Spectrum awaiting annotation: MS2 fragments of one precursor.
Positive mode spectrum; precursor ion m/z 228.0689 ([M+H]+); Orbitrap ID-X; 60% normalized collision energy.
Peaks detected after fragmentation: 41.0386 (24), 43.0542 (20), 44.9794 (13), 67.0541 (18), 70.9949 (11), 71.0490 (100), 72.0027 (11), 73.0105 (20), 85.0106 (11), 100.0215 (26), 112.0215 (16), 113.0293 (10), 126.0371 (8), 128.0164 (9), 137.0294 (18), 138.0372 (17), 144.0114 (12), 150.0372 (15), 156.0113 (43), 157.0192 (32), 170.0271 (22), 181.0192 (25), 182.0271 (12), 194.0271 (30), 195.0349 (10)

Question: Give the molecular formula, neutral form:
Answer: C10H13NO3S
Question: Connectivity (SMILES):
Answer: Cc1nc(C2CCCOC2)sc1C(=O)O
